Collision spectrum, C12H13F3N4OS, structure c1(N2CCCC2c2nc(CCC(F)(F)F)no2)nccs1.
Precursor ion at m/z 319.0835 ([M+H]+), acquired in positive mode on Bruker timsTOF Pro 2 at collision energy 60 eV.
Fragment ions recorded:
S 30-100% at m/z 111.0016 153.0485.
M 5-30% at m/z 86.0065 124.0220 125.0178 126.0377 136.0222 138.0250.
Ion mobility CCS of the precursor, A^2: 160.6
